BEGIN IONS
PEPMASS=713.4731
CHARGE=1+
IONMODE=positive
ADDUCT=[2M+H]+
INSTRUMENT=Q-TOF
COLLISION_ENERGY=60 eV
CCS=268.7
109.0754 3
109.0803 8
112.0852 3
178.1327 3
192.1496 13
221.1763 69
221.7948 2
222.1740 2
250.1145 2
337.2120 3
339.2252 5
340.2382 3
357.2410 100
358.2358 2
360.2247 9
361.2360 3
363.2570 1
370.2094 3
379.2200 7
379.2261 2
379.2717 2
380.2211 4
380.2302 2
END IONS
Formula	C19H28N6O
Precursor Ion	C38H57N12O2+
Groups	amide; pyrrolidine; pyrazole
Smiles	Cc1c(CC(=O)N2CC(c3nc(C(C)C)n[nH]3)C(C3CC3)C2)cnn1C
